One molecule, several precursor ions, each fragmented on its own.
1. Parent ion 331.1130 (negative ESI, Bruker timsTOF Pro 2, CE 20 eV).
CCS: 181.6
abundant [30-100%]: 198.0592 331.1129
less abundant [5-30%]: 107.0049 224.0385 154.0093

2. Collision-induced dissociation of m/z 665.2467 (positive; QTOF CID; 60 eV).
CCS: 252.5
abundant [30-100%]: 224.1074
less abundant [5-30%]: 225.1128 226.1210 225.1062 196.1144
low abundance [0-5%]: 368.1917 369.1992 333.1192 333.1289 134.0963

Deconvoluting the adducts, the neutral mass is 332.1203 from 331.1130 as [M-H]-, 332.1197 from 665.2467 as [2M+H]+.
{"formula": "C17H20N2O3S", "fragments": "from the [2M+H]+ precursor, 224.1074 C15H14NO+", "smiles": "CCNS(=O)(=O)c1ccc(CC(=O)Nc2ccccc2C)cc1", "name": "2-[4-(ethylsulfamoyl)phenyl]-N-(2-methylphenyl)acetamide"}
